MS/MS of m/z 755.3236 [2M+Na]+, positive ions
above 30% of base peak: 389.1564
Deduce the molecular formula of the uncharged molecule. C18H21F3N4O. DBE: 9. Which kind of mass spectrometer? Bruker timsTOF Pro 2. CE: stepped 20/40/60 eV. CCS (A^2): 289.7.
